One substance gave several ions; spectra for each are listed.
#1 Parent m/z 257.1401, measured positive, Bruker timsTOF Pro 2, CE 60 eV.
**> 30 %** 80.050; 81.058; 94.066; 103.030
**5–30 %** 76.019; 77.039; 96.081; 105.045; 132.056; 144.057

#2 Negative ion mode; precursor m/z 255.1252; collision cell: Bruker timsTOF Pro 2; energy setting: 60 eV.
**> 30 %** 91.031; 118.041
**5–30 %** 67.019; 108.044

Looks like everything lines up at 256.1328 from 257.1401 as [M+H]+, 256.1325 from 255.1252 as [M-H]- neutral.
{"formula": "C14H16N4O", "fragments": "from the [M-H]- precursor, 118.041 C6H4N3-, 108.044 C6H6NO-, 91.031 C5H3N2-, 67.019 C4H3O-", "name": "2-{[2-(3,5-dimethyl-1,2-oxazol-4-yl)propyl]amino}pyridine-4-carbonitrile", "smiles": "Cc1noc(C)c1C(C)CNc1cc(C#N)ccn1"}
